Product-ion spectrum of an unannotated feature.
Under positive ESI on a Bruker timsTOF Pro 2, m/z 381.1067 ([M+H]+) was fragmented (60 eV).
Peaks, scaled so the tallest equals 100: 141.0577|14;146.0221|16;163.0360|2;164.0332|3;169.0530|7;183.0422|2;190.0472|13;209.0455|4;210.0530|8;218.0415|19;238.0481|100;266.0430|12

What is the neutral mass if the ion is [M+H]+? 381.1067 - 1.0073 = 380.0994 Da.
Elemental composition C18H15F3N2O4 (+2.7 ppm, RDBE 11), picked from 165 formulas within 10 ppm.
Taking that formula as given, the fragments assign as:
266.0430 C13H7F3NO2+, loss of C5H9NO2
238.0481 C12H7F3NO+, loss of C6H9NO3
218.0415 C12H6F2NO+, loss of C6H10FNO3
210.0530 C11H7F3N+, loss of C7H9NO4
146.0221 C6H3F3N+, loss of C12H13NO4
Fragments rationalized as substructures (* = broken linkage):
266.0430 *C(=O)c1ccc(Oc2ccc(C(F)(F)F)cn2)cc1
238.0481 *c1ccc(Oc2ccc(C(F)(F)F)cn2)cc1
146.0221 *c1ccc(C(F)(F)F)cn1
What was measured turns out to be O=C(O)C1CCCN1C(=O)c1ccc(Oc2ccc(C(F)(F)F)cn2)cc1, i.e. C18H15F3N2O4.
